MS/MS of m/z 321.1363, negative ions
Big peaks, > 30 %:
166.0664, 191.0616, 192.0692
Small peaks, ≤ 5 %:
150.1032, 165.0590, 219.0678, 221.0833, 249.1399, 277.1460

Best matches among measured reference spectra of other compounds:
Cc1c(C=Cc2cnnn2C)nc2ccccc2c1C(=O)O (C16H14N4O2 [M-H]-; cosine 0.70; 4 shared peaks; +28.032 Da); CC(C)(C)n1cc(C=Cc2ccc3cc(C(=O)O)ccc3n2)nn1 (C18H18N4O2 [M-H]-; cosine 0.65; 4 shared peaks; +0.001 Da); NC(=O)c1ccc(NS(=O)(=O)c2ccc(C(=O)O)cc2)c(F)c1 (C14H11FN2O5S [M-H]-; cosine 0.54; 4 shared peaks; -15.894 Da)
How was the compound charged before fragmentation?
[M-H]-
Formulas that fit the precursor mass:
C18H18N4O2 (+1.9 ppm), C7H21ClF2N8O2 (-2.6 ppm), C10H22N6O4S (+3.9 ppm), C10H23ClN8S (-5.9 ppm), C15H28ClO3P (-8.9 ppm); 38 CHNOPSFCl formulas within 10 ppm
What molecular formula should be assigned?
C18H18N4O2
Fragmentation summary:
166.0664 C12H8N-; 165.0590 C12H7N-
Translate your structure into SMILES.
CC(C)(C)n1cc(C=Cc2cc(C(=O)O)c3ccccc3n2)nn1
Instrument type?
Bruker timsTOF Pro 2
Collision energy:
40 eV
CCS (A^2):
195.5
